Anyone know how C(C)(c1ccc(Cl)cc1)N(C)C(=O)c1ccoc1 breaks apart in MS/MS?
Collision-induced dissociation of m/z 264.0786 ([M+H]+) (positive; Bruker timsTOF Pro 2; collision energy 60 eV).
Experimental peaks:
weak [0-5%]: 111.000 [C6H4Cl+] | medium [5-30%]: 95.014 [C5H3O2+], 102.047 [C8H6+], 139.032 [C8H8Cl+] | strong [30-100%]: 77.039 [C6H5+], 103.055 [C8H7+]
CCS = 159.5
